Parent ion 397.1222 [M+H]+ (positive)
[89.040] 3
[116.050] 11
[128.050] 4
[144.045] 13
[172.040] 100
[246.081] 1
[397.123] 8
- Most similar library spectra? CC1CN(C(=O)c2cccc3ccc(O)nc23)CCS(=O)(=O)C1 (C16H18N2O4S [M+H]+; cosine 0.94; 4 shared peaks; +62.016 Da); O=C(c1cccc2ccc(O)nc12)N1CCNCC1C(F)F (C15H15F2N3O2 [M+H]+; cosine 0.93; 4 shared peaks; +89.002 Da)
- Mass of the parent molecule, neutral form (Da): 396.1144
- What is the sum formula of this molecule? C21H20N2O4S
- Annotate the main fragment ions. 172.040 C10H6NO2+; 144.045 C9H6NO+; 128.050 C9H6N+; 116.050 C8H6N+
- Structural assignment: O=C(Nc1cccc(S(=O)(=O)C2CCCC2)c1)c1c[nH]c2ccccc2c1=O
- Which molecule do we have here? N-[3-(cyclopentanesulfonyl)phenyl]-4-oxo-1,4-dihydroquinoline-3-carboxamide
- Which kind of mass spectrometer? Bruker timsTOF Pro 2
- Which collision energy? stepped 20/40/60 eV
- CCS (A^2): 189.6
